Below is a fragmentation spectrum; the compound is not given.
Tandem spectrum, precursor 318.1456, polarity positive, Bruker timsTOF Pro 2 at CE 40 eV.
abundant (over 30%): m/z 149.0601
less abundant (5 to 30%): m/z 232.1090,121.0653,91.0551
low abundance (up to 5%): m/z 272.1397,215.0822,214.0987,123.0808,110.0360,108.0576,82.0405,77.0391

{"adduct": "[M+H]+", "formula": "C16H19N3O4", "rdbe": "9", "smiles": "COc1cc(C(=O)Nc2cnn(C(C)(C)C(=O)O)c2)ccc1C"}
